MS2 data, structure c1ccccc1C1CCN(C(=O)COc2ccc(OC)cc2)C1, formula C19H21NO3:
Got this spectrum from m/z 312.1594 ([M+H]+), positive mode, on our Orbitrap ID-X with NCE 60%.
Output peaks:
**strong (above 30% of base peak)** 42.0336, 43.0415, 72.0440, 85.0518, 91.0538, 104.0616, 109.0644, 118.0773, 119.0726, 124.0515, 131.0851, 137.0593
